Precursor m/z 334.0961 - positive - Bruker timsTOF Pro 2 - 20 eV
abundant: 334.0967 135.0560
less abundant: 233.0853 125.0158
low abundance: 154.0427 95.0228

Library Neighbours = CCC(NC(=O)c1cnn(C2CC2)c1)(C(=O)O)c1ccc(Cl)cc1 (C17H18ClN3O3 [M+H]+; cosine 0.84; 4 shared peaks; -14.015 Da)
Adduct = [M+H]+
Formula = C16H16ClN3O3
Fragments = 135.0560 C7H7N2O+; 125.0158 C7H6Cl+
Smiles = O=C(O)CN(Cc1ccc(Cl)cc1)C(=O)c1cnn(C2CC2)c1
